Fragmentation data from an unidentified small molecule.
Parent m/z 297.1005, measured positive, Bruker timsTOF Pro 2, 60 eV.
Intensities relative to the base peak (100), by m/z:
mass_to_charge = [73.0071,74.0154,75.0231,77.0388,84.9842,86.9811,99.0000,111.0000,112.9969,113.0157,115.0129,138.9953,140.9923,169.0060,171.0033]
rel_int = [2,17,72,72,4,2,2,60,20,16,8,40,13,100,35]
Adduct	[M+H]+
Neutral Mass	296.0928
Precursor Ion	C14H18ClN2O3+
Diagnostic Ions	77.0388 = phenyl
Formula	C14H17ClN2O3
Groups	amide, tertiary amine, benzene ring, piperidine, aryl chloride
Smiles	NC(=O)C1CCN(Cc2cc(Cl)c3c(c2)OCO3)CC1
